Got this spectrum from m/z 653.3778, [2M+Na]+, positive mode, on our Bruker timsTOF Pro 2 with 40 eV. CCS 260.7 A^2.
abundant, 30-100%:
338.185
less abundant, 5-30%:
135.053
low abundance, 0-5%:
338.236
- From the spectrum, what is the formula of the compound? C18H25N3O2
- Can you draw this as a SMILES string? Cc1nc(NC(=O)NC(Cc2ccccc2)C(C)(C)C)oc1C
